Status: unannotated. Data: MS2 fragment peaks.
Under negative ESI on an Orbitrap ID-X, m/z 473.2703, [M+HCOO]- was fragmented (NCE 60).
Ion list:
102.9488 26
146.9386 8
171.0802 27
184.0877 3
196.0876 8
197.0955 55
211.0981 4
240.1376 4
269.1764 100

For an [M+HCOO]- ion, the uncharged species has mass 473.2703 - 44.9982 = 428.2721 Da.
33 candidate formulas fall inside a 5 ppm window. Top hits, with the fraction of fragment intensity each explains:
C23H36N6S -0.3 ppm, 85%
C25H37ClN4 +3.3 ppm, 85%
C22H40F4OS -3.5 ppm, 85%
NOTE: C23H36N6S and C25H37ClN4 tie on coverage -> reporting C23H36N6S (-0.3 ppm, RDBE 9)
Interpreting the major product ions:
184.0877 C11H10N3-, loss of C13H27N3O2S
171.0802 C10H9N3-, loss of C14H28N3O2S
What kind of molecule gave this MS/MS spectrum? Piperazines
Thus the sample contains D-I03 (C23H36N6S), drawn as CCN(CC)CCNC(=S)Nc1ccc2nc(N3CCN(CC)CC3)cc(C)c2c1.
